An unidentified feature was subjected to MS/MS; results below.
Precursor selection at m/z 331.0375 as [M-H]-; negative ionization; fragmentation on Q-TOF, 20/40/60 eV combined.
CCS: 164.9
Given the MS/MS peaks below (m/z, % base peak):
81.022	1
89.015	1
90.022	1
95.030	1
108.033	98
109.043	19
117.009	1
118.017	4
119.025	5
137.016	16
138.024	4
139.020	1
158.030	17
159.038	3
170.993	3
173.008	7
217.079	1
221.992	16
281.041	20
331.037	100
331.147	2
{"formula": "C13H11F3N2O3S", "smiles": "C(c1cccc(F)c1)S(=O)(=O)Nc1ncccc1OC(F)F"}
